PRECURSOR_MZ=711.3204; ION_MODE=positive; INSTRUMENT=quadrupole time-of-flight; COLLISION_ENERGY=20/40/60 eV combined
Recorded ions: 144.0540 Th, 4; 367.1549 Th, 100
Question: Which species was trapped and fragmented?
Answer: [2M+Na]+
Question: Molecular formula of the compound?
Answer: C18H21FN4O2
Question: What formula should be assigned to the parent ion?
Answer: C36H42F2N8NaO4+
Question: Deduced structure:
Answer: Cc1ccnc(N2CCN(C(=O)C(C)Oc3ccccc3F)CC2)n1
